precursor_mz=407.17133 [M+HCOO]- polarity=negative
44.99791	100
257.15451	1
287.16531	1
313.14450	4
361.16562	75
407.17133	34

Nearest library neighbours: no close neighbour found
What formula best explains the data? C20H26O6
Any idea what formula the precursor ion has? C21H27O8-
What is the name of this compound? Nodosin
Deduced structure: C=C1C(=O)C23CC1CC(O)C2C12COC(O)C1C(C)(C)CCC2OC3=O
In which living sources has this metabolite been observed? Isodon sculponeatus, Isodon japonicus, Isodon nervosus and others
Instrument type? Orbitrap ID-X
CE: NCE 20%
